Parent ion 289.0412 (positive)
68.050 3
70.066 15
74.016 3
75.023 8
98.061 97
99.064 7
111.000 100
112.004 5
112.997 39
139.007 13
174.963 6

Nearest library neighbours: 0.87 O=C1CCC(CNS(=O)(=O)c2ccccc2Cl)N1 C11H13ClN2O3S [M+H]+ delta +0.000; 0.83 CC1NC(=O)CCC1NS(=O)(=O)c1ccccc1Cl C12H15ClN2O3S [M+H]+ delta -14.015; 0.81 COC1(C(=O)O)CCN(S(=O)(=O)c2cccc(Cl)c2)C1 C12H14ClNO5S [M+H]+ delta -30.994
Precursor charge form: [M+H]+
Based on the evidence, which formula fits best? C11H13ClN2O3S
Propose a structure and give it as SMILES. CN1CC(NS(=O)(=O)c2ccccc2Cl)CC1=O
Instrument: Bruker timsTOF Pro 2
CE: 40 eV
CCS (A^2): 156.8
